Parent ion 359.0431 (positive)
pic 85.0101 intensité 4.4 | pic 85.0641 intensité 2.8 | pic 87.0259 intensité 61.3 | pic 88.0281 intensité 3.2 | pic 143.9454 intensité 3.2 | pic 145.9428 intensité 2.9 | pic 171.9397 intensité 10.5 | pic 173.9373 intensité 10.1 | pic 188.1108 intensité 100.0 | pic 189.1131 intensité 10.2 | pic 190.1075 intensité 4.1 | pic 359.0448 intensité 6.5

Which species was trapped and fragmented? [M+H]+
Write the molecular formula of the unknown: C14H19BrN2O2S
Major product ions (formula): 188.1108 C9H18NOS+; 171.9397 C5H3BrNO+; 143.9454 C4H3BrN+; 87.0259 C4H7S+; 85.0101 C4H5S+
Deduced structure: C1(N(CC2CCCO2)C(=O)c2cc(Br)c[nH]2)CCSC1
Instrument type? Bruker timsTOF Pro 2
Collision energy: stepped 20/40/60 eV
CCS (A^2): 174.4
